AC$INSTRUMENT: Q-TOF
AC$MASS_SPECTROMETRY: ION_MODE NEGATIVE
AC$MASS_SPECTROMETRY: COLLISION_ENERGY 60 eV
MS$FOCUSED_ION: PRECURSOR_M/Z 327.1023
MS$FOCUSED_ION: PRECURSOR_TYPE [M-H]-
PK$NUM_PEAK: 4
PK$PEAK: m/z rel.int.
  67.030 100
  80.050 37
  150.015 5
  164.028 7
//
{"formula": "C17H17ClN4O", "fragments": "164.028 C9H7ClN-; 67.030 C3H3N2-", "name": "N-[2-(5-chloro-1H-indol-3-yl)ethyl]-1-cyclopropyl-1H-pyrazole-5-carboxamide", "smiles": "O=C(NCCc1c[nH]c2ccc(Cl)cc12)c1ccnn1C1CC1"}
